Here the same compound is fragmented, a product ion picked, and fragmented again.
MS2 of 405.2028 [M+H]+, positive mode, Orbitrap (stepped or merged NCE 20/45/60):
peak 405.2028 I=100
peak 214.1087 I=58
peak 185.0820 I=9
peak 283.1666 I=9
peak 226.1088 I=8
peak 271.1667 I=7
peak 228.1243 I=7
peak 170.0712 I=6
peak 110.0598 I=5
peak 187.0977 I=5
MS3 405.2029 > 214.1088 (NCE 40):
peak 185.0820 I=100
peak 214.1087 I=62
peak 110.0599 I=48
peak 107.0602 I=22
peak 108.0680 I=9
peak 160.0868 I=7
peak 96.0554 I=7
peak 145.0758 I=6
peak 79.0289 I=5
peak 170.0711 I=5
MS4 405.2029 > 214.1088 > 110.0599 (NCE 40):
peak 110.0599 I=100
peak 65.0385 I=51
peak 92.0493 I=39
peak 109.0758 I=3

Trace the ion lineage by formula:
C22H25N6O2+ -(C11H13NO2)-> C11H12N5+
{"formula": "C22H24N6O2", "smiles": "Cc1ccnc(Nc2ccc(N3CCN(C(=O)COc4ccccc4)CC3)nn2)c1"}
